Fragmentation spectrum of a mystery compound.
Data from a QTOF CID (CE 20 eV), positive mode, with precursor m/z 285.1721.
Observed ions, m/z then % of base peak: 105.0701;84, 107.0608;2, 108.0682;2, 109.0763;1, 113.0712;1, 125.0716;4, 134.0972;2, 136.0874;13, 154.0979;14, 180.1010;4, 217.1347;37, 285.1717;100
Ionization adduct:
[M+H]+
What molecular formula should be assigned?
C16H20N4O
Identify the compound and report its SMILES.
C(=O)(CN1CC(n2cccn2)C1)NCc1ccc(C)cc1
